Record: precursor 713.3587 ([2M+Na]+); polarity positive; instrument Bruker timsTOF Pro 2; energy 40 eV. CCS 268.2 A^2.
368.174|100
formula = C22H23N3O
fragments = 368.174 C22H23N3NaO+
